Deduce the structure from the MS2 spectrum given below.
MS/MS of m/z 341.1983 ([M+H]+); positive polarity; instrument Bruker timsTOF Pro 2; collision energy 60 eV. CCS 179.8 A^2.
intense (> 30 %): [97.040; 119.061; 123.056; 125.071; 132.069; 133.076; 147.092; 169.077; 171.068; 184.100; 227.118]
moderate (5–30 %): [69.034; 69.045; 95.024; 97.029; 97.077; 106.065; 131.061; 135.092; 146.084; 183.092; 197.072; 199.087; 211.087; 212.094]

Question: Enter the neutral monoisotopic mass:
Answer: 340.1899
Question: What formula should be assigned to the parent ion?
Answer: C19H25N4O2+
Question: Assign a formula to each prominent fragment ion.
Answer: 227.118 C14H15N2O+, 147.092 C9H11N2+, 133.076 C8H9N2+, 132.069 C8H8N2+, 125.071 C6H9N2O+, 123.056 C6H7N2O+, 119.061 C7H7N2+, 97.040 C4H5N2O+
Question: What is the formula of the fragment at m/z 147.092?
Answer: C9H11N2+
Question: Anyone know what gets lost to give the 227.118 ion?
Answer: C5H10N2O
Question: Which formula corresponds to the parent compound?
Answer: C19H24N4O2
Question: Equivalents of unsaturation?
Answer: 10
Question: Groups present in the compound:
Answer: amide, aniline nitrogen, benzene ring, imidazole
Question: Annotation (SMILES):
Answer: C1COC(c2nccn2CC)C1C(=O)N1CCN(C)c2ccccc21
